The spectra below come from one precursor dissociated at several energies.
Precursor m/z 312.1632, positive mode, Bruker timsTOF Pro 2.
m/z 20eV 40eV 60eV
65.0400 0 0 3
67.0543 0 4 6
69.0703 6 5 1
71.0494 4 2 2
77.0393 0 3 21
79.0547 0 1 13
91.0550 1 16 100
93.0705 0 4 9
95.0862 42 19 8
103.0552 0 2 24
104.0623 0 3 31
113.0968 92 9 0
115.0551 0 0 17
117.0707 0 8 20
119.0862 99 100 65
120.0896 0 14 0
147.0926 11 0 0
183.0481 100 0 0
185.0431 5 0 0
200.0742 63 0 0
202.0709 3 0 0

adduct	[M+H]+
fragments	200.0742 C9H14NO2S+, 183.0481 C9H11O2S+, 119.0862 C9H11+, 117.0707 C9H9+, 113.0968 C7H13O+, 104.0623 C8H8+, 103.0552 C8H7+, 95.0862 C7H11+
formula	C16H25NO3S
smiles	Cc1cc(C)c(S(=O)(=O)NC(C)C2CCOCC2)c(C)c1
